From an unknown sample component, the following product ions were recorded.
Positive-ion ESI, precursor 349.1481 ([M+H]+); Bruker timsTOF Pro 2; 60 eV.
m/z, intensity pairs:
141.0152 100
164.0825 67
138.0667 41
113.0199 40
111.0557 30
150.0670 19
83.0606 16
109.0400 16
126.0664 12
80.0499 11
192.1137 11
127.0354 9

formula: C17H18F2N4O2
groups: amide; aniline nitrogen; benzene ring; piperidine; aryl fluoride
smiles: Cn1ccnc(N2CCCC(NC(=O)c3cccc(F)c3F)C2)c1=O
